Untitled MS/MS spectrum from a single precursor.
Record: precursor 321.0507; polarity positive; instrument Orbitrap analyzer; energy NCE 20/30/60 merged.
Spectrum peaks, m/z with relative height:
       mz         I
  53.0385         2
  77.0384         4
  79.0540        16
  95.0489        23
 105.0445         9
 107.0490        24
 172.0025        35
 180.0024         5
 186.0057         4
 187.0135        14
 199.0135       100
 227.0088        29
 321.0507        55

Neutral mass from [M+H]+: 321.0507 - 1.0073 = 320.0434 Da.
Formula: C15H10F2N2O2S, +1.0 ppm, RDBE 11 (one of 47 candidates at 5 ppm).
The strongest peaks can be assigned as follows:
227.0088 C9H5F2N2OS+, loss of C6H6O
199.0135 C8H5F2N2S+, loss of C7H6O2
187.0135 C7H5F2N2S+, loss of C8H6O2
172.0025 C7H4F2NS+, loss of C8H7NO2
107.0490 C7H7O+, loss of C8H4F2N2OS
95.0489 C6H7O+, loss of C9H4F2N2OS
79.0540 C6H7+, loss of C9H4F2N2O2S
Fragment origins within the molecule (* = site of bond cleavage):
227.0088 *CC(=O)Nc1nc2c(F)cc(F)cc2s1
187.0135 *Nc1nc2c(F)cc(F)cc2s1
172.0025 *c1nc2c(F)cc(F)cc2s1
107.0490 *COc1ccccc1
Candidate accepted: n1c(NC(=O)COc2ccccc2)sc2cc(F)cc(F)c12, C15H10F2N2O2S.
Other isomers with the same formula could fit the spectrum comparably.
